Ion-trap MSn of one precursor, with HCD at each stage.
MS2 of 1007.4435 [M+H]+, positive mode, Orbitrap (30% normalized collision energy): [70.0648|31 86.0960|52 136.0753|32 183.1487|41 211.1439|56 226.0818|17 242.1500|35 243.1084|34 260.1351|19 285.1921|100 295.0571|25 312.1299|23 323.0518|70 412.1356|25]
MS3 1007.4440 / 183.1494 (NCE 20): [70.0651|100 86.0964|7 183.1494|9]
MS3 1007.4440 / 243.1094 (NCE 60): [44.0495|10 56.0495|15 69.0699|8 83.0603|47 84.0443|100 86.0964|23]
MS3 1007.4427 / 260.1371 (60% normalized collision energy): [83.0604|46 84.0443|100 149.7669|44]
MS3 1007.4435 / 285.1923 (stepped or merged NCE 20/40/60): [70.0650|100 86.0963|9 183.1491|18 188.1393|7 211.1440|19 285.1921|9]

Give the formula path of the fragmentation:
C43H67N12O12S2+, minus C30H42N8O9S2 gives C13H25N4O3+
Question: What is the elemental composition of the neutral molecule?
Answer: C43H66N12O12S2
Question: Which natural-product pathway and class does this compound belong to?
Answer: Amino acids and Peptides; Oligopeptides
Question: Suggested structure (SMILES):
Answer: CCC(C)C1NC(=O)C(Cc2ccc(O)cc2)NC(=O)C(N)CSSCC(C(=O)N2CCCC2C(=O)NC(CC(C)C)C(=O)NCC(N)=O)NC(=O)C(CC(N)=O)NC(=O)C(CCC(N)=O)NC1=O
Question: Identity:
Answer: oxystin
Question: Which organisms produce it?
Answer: Oxystelma esculentum
